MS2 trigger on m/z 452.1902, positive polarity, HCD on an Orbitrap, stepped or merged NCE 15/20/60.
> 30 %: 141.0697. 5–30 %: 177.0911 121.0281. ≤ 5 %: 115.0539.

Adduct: [M+H]+
Neutral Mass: 451.1817
Precursor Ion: C26H30NO4S+
Fragments: 177.0911 C11H13O2+; 141.0697 C11H9+; 121.0281 C7H5O2+
Formula: C26H29NO4S
Rdbe: 13
Groups: amide, benzene ring
Smiles: S1(=O)(=O)CCC(N(Cc2cccc3ccccc23)C(=O)c2ccc(OCC(C)C)cc2)C1
